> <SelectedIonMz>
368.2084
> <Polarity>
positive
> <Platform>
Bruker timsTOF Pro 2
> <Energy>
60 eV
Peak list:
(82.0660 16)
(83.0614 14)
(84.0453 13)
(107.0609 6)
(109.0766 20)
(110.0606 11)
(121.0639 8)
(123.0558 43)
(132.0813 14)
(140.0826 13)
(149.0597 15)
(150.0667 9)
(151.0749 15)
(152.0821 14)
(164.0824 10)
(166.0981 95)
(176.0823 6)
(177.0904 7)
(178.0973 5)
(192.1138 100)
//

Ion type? [M+H]+
Which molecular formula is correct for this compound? C20H25N5O2
Suggested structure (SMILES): COc1cc(C)nc(N2CCN(CC(=O)N3CCc4ccccc43)CC2)n1
